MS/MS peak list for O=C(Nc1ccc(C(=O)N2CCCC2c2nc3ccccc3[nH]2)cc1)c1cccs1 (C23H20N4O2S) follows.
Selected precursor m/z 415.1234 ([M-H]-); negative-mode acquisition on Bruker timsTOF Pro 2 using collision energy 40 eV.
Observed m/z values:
# Large (above 30% of base peak)
157.0778 [C10H9N2-] 169.0775 [C11H9N2-] 186.1040 [C11H12N3-] 331.1202 [C19H15N4O2-]
# Medium (5-30%)
82.9970 [C4H3S-] 117.0454 [C7H5N2-] 161.0364 [C8H5N2O2-] 415.1227 [C23H19N4O2S-]
# Small (below 5%)
131.0615 [C8H7N2-] 158.0719 [C9H8N3-] 245.0391 [C12H9N2O2S-] 257.0370
